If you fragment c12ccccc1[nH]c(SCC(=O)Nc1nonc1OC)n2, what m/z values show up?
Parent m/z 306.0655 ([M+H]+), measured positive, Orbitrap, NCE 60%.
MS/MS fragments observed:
119.0599:0.50
149.0163:0.13
150.0241:0.06
163.0320:1.00
191.0270:0.14
